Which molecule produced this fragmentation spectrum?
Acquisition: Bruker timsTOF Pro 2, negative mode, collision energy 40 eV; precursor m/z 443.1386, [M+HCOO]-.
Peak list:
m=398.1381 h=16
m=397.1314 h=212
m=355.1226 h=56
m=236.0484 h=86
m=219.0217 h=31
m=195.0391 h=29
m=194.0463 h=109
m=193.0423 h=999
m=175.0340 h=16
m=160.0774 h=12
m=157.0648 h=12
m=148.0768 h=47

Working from [M+HCOO]-: M = 443.1386 - 44.9982 = 398.1404 Da.
Mass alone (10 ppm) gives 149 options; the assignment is C22H23ClN2O3, error +1.7 ppm, RDBE 12.
My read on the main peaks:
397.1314 C22H22ClN2O3-, loss of formic acid from the adduct (CH2O2)
355.1226 C20H20ClN2O2-, loss of C3H4O3
236.0484 C12H11ClNO2-, loss of C11H13NO3
219.0217 C12H8ClO2-, loss of C11H16N2O3
193.0423 C11H10ClO-, loss of C12H14N2O4
148.0768 C9H10NO-, loss of C14H14ClNO4
Pieces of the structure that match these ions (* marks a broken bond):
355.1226 *Nc1ccc(CCNC(=O)C2CC23CCOc2ccc(Cl)cc23)cc1
236.0484 *NC(=O)C1CC12CCOc1ccc(Cl)cc12
219.0217 *C(=O)C1CC12CCOc1ccc(Cl)cc12
193.0423 *C1CC12CCOc1ccc(Cl)cc12
Identified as CC(=O)Nc1ccc(CCNC(=O)C2CC23CCOc2ccc(Cl)cc23)cc1 (molecular formula C22H23ClN2O3).
